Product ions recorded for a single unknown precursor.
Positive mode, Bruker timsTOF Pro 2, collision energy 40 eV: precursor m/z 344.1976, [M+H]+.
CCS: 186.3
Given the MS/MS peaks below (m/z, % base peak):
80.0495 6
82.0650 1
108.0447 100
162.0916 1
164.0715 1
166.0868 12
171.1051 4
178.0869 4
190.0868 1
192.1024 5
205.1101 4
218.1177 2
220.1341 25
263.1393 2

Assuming [M+H]+, what neutral mass results? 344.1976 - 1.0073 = 343.1903 Da.
At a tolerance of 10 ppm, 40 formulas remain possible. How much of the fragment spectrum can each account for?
C16H26FN3O4 -1.2 ppm, 94%
C19H25N3O3 +2.1 ppm, 99%
C13H26N7O2P +5.1 ppm, 99%
C12H22FN9O2 +6.6 ppm, 99%
Tie-break: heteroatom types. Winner C19H25N3O3 (+2.1 ppm, RDBE 9); runner-up C13H26N7O2P needs more element kinds.
Sub-formulas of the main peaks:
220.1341 C13H18NO2+, loss of C6H8N2O
192.1024 C11H14NO2+, loss of C8H12N2O
178.0869 C10H12NO2+, loss of C9H14N2O
171.1051 C12H13N+, loss of C7H13N2O3
166.0868 C9H12NO2+, loss of C10H14N2O
108.0447 C6H6NO+, loss of C13H20N2O2
80.0495 C5H6N+, loss of C14H20N2O3
With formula C19H25N3O3, the structure that explains the spectrum is COc1cc(OC)cc(N2CCC(NC(=O)c3cccn3C)CC2)c1.
